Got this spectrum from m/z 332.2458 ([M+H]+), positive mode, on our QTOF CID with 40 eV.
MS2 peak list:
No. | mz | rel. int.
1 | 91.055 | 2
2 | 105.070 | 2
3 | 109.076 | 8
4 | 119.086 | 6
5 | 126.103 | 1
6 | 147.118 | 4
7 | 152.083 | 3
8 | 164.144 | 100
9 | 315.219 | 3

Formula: C18H29N5O
Groups: primary amine, urea, pyrazole
Smiles: Cn1cc(CCNC(=O)NCC2(N)C3CC4CC(C3)CC2C4)cn1
